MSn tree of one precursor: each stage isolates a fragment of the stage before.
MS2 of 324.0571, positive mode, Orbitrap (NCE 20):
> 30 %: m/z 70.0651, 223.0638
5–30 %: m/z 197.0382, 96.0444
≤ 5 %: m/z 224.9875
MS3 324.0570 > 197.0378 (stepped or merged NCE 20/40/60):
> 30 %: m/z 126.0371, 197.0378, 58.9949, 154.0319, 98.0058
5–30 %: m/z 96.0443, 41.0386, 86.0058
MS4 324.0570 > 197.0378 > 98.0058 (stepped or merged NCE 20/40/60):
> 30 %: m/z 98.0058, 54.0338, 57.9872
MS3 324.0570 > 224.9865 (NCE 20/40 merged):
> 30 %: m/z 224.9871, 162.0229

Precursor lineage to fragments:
C14H15ClN3O2S+ -(C6H6ClN)-> C8H9N2O2S+ -(C4H5NO2)-> C4H4NS+
{"adduct": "[M+H]+", "formula": "C14H14ClN3O2S", "smiles": "O=C(Nc1ccccc1Cl)N1CCC(Oc2nccs2)C1", "name": "N-(2-chlorophenyl)-3-(1,3-thiazol-2-yloxy)pyrrolidine-1-carboxamide"}
